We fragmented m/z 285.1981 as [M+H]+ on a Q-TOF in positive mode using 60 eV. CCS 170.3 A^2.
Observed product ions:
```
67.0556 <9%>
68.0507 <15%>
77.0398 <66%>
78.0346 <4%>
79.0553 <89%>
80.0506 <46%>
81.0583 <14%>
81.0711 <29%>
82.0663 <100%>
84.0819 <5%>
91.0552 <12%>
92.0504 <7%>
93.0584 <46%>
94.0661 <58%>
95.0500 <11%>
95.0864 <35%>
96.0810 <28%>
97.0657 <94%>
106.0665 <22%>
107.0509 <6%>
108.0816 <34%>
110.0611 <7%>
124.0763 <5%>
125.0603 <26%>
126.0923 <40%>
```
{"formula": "C15H25FN2O2", "groups": "amide; secondary amine; pyrrolidine", "smiles": "O=C(NCC1CCC(F)CC1)C12CNCC1CCOC2", "name": "rac-(3aR,7aR)-N-[(4-fluorocyclohexyl)methyl]-octahydropyrano[3,4-c]pyrrole-3a-carboxamide"}
